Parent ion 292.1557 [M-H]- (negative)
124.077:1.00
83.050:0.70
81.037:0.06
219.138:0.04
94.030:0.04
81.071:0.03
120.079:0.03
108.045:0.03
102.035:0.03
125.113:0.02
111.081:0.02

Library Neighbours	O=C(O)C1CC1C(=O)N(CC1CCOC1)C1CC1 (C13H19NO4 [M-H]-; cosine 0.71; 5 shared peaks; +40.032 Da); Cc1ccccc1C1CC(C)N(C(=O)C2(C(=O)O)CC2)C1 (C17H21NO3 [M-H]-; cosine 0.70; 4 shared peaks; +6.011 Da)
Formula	C16H23NO4
Fragments	219.138 C14H19O2-; 124.077 C7H10NO-; 94.030 C5H4NO-; 83.050 C5H7O-; 81.071 C6H9-
Smiles	N1(C(=O)C2CCC3CC32)CC(C(=O)O)C(C2CCOC2)C1
Instrument	Bruker timsTOF Pro 2
Collision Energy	60 eV
Ccs	178.6
